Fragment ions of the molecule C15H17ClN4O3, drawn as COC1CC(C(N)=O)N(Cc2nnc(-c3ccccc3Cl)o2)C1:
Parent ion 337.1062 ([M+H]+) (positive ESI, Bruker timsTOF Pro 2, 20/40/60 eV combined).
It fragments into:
Product m/z | RelativeIntensity | assignment
--- | --- | ---
68.050 | 23 | C4H6N+
80.050 | 17 | C5H6N+
100.076 | 100 | C5H10NO+
129.102 | 6 | C6H13N2O+
137.016 | 5 | 
138.995 | 20 | 
157.097 | 51 | C7H13N2O2+
203.037 | 9 | 
232.064 | 5 | C12H11ClN3+
260.059 | 33 | C13H11ClN3O+
292.085 | 94 | C14H15ClN3O2+
337.107 | 6 | C15H18ClN4O3+
CCS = 178.6
